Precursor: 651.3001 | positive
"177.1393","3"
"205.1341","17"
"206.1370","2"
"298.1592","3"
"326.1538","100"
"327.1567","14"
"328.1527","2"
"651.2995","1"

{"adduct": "[2M+H]+", "formula": "C15H23N3O3S", "smiles": "CC(C)NS(=O)(=O)N1CCCNC(=O)C1Cc1ccccc1", "instrument": "Bruker timsTOF Pro 2", "collision_energy": "20 eV", "ccs": "239.4"}
